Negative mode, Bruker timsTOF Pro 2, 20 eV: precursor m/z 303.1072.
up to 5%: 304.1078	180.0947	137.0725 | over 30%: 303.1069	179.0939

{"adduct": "[M-H]-", "formula": "C12H15F3N4O2", "smiles": "Nc1nc(O)cc(C2CCN(C(=O)CCC(F)(F)F)C2)n1"}
